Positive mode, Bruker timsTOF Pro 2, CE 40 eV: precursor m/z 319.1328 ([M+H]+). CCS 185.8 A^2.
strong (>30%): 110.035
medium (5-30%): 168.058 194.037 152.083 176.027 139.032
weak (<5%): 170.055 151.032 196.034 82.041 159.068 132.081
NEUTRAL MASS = 318.1247
PRECURSOR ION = C16H20ClN4O+
FORMULA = C16H19ClN4O
GROUPS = urea, benzene ring, pyrazole, aryl chloride
SMILES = CC(C)n1cc(NC(=O)N2CCc3ccc(Cl)cc3C2)cn1
